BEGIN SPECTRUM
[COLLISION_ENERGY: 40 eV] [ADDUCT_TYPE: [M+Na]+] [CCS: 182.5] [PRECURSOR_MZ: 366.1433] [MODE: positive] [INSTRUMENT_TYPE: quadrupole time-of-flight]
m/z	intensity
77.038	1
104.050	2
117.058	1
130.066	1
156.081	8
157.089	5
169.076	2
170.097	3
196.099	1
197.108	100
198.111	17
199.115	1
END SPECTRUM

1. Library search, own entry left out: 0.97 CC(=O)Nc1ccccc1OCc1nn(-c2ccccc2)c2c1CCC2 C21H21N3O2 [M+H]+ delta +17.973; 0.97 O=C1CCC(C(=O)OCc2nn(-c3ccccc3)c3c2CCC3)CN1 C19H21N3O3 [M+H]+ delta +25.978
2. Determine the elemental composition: C18H21N3O4
3. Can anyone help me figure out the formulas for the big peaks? 197.108 C13H13N2+
4. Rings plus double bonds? 10
5. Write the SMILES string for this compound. COC(=O)N(C)CC(=O)OCc1nn(-c2ccccc2)c2c1CCC2
